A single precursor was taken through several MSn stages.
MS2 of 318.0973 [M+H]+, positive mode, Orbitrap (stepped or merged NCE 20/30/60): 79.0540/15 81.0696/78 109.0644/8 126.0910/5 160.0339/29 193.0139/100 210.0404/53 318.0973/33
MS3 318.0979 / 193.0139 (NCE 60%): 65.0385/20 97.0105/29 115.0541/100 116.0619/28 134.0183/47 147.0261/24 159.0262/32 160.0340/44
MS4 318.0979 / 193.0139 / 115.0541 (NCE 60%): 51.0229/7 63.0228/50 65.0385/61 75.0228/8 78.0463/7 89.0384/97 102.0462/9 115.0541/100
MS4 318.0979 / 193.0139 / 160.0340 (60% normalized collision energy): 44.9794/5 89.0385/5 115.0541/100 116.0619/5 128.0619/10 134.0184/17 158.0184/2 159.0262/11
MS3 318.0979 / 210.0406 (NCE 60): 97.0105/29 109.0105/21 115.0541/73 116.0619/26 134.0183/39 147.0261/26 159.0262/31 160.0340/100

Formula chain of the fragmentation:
C17H20NOS2+, minus C7H11NO gives C10H9S2+, minus HS gives C10H8S+
C17H20NOS2+, minus C7H8O gives C10H12NS2+
FORMULA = C17H19NOS2
SMILES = O=C(NCCc1ccc(-c2cccs2)s1)C1CC=CCC1
